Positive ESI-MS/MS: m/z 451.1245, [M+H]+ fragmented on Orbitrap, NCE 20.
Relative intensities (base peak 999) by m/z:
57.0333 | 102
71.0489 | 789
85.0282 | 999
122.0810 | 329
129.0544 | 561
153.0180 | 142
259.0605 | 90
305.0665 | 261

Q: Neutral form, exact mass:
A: 450.1162
Q: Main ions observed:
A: 129.0544 C6H9O3+, 85.0282 C4H5O2+, 71.0489 C4H7O+
Q: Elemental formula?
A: C21H22O11
Q: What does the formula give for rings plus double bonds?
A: 11
Q: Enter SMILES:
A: O1C(C)C(O)C(O)C(O)C1OC1C(=O)c2c(O)cc(O)cc2OC1c1ccc(O)c(O)c1
Q: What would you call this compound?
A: Astilbin
Q: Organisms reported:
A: Smilax glabra, Vitis vinifera, Hypericum perforatum, Engelhardia roxburghiana and 18 more
